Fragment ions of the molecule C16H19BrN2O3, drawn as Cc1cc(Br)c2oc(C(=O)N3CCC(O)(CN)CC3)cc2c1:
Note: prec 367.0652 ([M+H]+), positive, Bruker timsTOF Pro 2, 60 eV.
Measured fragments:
96.0818 <60> C6H10N+
135.0566 <6>
175.0181 <10>
180.9643 <86>
236.9577 <100> C10H6BrO2+
303.0516 <10> C15H16BrN2+
